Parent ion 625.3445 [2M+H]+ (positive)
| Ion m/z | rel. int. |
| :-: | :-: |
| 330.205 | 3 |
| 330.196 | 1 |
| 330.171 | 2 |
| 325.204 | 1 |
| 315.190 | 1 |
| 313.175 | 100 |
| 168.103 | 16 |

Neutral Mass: 312.1685
Formula: C15H24N2O5
Fragments: 313.175 C15H25N2O5+, 168.103 C9H14NO2+
Groups: carboxylic acid, amide, lactam, morpholine
Name: 2-{4-[2-(2-oxoazocan-1-yl)acetyl]morpholin-3-yl}acetic acid
Smiles: O=C(O)CC1COCCN1C(=O)CN1CCCCCCC1=O
Instrument: Bruker timsTOF Pro 2
Collision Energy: 20 eV
Ccs: 250.5
